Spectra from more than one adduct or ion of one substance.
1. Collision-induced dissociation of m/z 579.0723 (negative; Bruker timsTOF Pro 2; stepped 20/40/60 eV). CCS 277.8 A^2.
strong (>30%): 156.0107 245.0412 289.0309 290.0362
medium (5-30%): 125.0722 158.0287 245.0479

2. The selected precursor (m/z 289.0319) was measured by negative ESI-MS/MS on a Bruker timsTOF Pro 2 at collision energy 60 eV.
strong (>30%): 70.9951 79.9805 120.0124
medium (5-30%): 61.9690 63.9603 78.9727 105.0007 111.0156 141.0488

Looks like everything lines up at 290.0398 from 579.0723 as [2M-H]-; 290.0392 from 289.0319 as [M-H]- neutral.
- What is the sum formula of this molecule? C10H14N2O4S2
- Identify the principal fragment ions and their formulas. from the [M-H]- precursor, 141.0488 C6H9N2S-, 120.0124 C3H6NO2S-, 79.9805 H2NO2S-, 78.9727 HNO2S-, 61.9690 NOS-
- Which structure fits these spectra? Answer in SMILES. c1(CCNS(=O)(=O)C2CC2)nc(C(=O)O)c(C)s1
